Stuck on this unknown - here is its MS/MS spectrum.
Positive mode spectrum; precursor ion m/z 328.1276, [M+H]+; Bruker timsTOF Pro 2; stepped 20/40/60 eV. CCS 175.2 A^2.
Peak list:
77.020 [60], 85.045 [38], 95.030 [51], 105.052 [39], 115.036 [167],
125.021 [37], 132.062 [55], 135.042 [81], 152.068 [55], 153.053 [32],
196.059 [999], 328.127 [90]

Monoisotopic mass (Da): 327.1195
Parent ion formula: C15H17F3N3O2+
Which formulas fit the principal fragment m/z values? 135.042 C6H6F3+, 115.036 C6H5F2+, 77.020 C3H3F2+
Annotation, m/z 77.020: C3H3F2+
Which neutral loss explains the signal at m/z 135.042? C9H11N3O2
Assigned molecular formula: C15H16F3N3O2
How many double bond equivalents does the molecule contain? 8
Q: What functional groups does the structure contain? alcohol, aniline nitrogen, benzene ring, piperidine, trifluoromethyl
Top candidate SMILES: C1CN(c2nc(-c3ccc(C)cc3)no2)CCC1(O)C(F)(F)F
